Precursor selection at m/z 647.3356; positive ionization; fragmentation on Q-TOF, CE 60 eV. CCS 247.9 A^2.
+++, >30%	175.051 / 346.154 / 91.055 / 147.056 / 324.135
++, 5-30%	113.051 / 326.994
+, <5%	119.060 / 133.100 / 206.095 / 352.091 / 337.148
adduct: [2M+H]+
formula: C19H21N3O2
smiles: CCCC(NC(=O)Cn1ccc(C)c(C#N)c1=O)c1ccccc1
